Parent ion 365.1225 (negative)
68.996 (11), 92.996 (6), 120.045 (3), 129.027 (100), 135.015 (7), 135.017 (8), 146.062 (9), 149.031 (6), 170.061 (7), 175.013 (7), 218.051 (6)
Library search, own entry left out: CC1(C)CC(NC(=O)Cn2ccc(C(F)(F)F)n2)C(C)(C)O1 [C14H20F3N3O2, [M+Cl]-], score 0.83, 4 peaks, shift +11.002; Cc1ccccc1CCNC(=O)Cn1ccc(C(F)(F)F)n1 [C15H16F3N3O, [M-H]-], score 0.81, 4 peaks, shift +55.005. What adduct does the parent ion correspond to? [M-H]-. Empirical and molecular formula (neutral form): C17H17F3N4O2. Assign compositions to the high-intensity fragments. 135.017 C4H2F3N2-, 129.027 C5H3F2N2-, 68.996 CF3-. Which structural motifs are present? amide, benzene ring, piperazine, pyrazole, trifluoromethyl. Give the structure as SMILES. O=C(Cn1ccc(C(F)(F)F)n1)N1CCN(C(=O)c2ccccc2)CC1. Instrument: Bruker timsTOF Pro 2. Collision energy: 60 eV. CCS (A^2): 189.9.
